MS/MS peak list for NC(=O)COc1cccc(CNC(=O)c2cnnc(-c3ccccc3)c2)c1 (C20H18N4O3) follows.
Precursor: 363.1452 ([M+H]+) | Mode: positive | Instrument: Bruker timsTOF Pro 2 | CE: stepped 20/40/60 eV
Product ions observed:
strong (>30%): 363.146 [C20H19N4O3+] 164.071 [C9H10NO2+] 107.050 [C7H7O+]
medium (5-30%): 306.124 [C18H16N3O2+] 233.108 156.069 [C10H8N2+] 127.055 77.039 [C6H5+]
weak (<5%): 318.125 [C19H16N3O2+] 185.071 [C11H9N2O+] 91.055 [C7H7+] 79.055 [C6H7+]
CCS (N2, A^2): 184.5
